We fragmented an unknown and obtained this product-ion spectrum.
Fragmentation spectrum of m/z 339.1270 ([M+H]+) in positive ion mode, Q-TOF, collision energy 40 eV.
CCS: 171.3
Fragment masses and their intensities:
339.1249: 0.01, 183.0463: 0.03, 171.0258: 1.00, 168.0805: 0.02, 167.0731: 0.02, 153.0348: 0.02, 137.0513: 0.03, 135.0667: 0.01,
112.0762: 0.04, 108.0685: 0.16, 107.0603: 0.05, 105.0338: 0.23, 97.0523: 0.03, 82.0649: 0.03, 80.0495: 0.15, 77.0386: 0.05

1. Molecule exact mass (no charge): 338.1190
2. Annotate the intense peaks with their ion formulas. 171.0258 C8H5F2O2+; 112.0762 C6H10NO+; 108.0685 C6H8N2+; 107.0603 C6H7N2+; 105.0338 C7H5O+; 80.0495 C5H6N+; 77.0386 C6H5+
3. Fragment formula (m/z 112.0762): C6H10NO+
4. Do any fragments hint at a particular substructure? 77.0386 = phenyl
5. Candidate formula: C15H16F2N4O3
6. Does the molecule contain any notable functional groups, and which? methoxy, tertiary amine, benzene ring, pyrrolidine
7. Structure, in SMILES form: COC1CN(Cc2cccc3c2OC(F)(F)O3)CC1c1c[nH]nn1
